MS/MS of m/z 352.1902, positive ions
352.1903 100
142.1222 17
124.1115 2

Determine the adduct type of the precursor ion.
[M]+
Suggest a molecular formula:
C22H26NO3+
What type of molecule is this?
Diphenylmethanes
Library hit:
clidinium
Enter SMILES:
C[N+]12CCC(CC1)C(OC(=O)C(O)(c1ccccc1)c1ccccc1)C2
Instrument:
Orbitrap ID-X
Collision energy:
20% (normalized)
